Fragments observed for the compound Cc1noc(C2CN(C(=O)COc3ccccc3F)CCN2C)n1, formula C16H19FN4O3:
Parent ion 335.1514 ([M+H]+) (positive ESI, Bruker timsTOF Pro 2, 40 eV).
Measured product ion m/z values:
large (over 30%): 140.0930 [C7H12N2O+]
medium (5 to 30%): 197.1104 [C10H14FN2O+], 224.0712, 113.0745, 146.9978
